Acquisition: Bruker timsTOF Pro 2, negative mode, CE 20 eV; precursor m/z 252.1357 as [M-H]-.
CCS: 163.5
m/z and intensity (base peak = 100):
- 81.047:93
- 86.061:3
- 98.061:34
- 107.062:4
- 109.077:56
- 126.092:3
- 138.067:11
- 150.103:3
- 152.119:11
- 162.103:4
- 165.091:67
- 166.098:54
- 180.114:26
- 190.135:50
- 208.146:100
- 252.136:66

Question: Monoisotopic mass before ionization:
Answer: 253.1426
Question: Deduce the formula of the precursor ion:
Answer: C12H18N3O3-
Question: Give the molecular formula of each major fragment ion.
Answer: 208.146 C11H18N3O-, 109.077 C6H9N2-, 81.047 C4H5N2-
Question: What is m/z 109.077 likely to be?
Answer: C6H9N2-
Question: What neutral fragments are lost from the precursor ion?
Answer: CO2 (carbon dioxide) to 208.146
Question: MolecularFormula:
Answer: C12H19N3O3
Question: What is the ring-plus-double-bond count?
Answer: 5
Question: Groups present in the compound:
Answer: carboxylic acid, amide, pyrazole
Question: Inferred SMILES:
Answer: CCCN(CC(=O)O)C(=O)c1cc(C)nn1CC
Question: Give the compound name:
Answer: 2-[1-(1-ethyl-3-methyl-1H-pyrazol-5-yl)-N-propylformamido]acetic acid
